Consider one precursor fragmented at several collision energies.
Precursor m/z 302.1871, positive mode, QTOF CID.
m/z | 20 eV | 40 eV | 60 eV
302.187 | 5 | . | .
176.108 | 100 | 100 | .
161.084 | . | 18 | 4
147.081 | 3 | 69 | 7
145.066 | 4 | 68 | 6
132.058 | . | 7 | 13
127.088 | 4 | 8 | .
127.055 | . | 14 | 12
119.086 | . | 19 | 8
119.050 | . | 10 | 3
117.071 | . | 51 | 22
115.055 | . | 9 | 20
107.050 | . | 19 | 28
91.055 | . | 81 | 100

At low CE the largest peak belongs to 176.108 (C11H14NO+); by high CE, 91.055 (C7H7+) is largest.
Q: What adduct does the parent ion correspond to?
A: [M+H]+
Q: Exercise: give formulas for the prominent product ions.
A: 176.108 C11H14NO+, 161.084 C10H11NO+, 147.081 C10H11O+, 145.066 C10H9O+, 132.058 C7H6N3+, 127.055 C10H7+, 119.086 C9H11+, 117.071 C9H9+
Q: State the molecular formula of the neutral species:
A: C17H23N3O2
Q: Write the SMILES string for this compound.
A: CC(C)(C)c1noc(CNC2CCc3ccccc3OC2)n1
